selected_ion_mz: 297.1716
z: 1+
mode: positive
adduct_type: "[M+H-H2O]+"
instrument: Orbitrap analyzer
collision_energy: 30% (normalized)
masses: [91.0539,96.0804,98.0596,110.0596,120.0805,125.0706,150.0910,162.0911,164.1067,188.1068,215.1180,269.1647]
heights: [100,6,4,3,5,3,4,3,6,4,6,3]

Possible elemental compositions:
C10H22N10S (-0.2 ppm), C8H24FN8O2P (+1.6 ppm), C17H22N4O2 (+1.9 ppm), C9H26N6O4S (+4.0 ppm), C12H23ClN8 (+4.7 ppm); 14 CHNOPSFCl formulas within 5 ppm
Provide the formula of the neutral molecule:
C17H22N4O2
Proposed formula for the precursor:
C17H21N4O+
Can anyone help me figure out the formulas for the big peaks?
164.1067 C10H14NO+; 120.0805 C8H10N+; 98.0596 C5H8NO+; 96.0804 C6H10N+; 91.0539 C7H7+
Which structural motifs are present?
lactam; alcohol; benzene ring
Name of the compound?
1-benzyl-4-{[4-(2-hydroxypropan-2-yl)-1H-1,2,3-triazol-1-yl]methyl}pyrrolidin-2-one
Which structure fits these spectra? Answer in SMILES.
CC(C)(O)c1cn(CC2CC(=O)N(Cc3ccccc3)C2)nn1
